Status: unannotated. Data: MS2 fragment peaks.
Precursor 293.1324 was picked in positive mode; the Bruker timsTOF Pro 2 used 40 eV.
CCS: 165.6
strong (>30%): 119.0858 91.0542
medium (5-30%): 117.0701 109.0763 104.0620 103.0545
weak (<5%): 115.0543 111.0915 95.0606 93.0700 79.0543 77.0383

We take [M+H]+, so the intact neutral weighs 293.1324 - 1.0073 = 292.1251 Da.
Elemental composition C15H20N2O2S (+2.0 ppm, RDBE 7), picked from 29 formulas within 10 ppm.
Breaking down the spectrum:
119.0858 C9H11+, loss of C6H10N2O2S
117.0701 C9H9+, loss of C6H12N2O2S
109.0763 C6H9N2+, loss of C9H12O2S
104.0620 C8H8+, loss of C7H13N2O2S
103.0545 C8H7+, loss of C7H14N2O2S
77.0383 C6H5+, loss of C9H16N2O2S; phenyl
Interpreted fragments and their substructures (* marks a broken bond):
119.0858 *c1ccc(C)c(C)c1C
117.0701 *c1ccc(C)c(C)c1C
109.0763 *n1cc(C)nc1CC
Final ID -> CCc1nc(C)cn1S(=O)(=O)c1ccc(C)c(C)c1C | C15H20N2O2S
